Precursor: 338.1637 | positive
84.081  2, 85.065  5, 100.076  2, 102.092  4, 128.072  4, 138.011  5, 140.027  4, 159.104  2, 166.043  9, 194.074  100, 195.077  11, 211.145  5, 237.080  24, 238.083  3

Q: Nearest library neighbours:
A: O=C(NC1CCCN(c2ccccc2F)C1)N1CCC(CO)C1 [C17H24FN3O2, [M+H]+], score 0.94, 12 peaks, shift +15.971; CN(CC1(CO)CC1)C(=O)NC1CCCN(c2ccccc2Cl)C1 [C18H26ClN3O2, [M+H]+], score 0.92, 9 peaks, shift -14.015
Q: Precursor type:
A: [M+H]+
Q: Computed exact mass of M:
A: 337.1557
Q: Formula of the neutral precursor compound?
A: C17H24ClN3O2
Q: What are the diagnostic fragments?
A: 84.081 = tetrahydropyridinium (piperidine type)
Q: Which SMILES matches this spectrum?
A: O=C(NC1CCCN(c2ccccc2Cl)C1)N1CCCC1CO
Q: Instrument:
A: Bruker timsTOF Pro 2
Q: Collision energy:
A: 40 eV
Q: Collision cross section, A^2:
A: 177.5
